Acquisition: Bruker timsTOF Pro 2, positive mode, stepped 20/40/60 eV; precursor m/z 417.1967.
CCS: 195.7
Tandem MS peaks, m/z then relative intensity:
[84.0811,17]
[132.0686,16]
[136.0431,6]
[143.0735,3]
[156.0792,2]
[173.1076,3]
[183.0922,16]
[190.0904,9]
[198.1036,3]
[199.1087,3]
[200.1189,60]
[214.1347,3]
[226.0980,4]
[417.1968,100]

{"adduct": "[M+H]+", "formula": "C21H28N4O3S", "smiles": "c1ccccc1-n1nc2c(c1NC(=O)C1CCCN(S(=O)(=O)CCC)C1)CCC2"}
